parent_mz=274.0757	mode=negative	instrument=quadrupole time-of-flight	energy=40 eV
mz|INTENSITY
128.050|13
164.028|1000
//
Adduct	[M-H]-
Candidate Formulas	C7H13F4N5S (+0.7 ppm), C14H14ClN3O (+1.6 ppm), C9H19F2NO2S2 (+1.6 ppm), C12H10FN5O2 (+4.1 ppm); 33 CHNOPSFCl formulas within 10 ppm
Formula	C14H14ClN3O
Smiles	CC(CC#N)NC(=O)c1c(Cl)c2ccccc2n1C
